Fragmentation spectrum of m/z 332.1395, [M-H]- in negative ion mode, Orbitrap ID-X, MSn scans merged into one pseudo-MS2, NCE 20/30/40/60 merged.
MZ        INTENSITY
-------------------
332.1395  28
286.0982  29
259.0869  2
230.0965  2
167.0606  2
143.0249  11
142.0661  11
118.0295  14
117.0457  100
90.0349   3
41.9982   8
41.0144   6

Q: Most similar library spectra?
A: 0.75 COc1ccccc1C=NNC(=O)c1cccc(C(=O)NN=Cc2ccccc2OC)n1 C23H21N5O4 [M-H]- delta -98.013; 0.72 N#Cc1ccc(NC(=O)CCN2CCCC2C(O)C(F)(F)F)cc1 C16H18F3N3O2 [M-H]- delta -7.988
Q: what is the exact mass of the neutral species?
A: 333.1477
Q: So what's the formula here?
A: C20H19N3O2
Q: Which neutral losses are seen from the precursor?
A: C2H6O (ethanol) to 286.0982
Q: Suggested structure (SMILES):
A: CCOc1ccccc1C=NNC(=O)c1cc2ccccc2nc1C
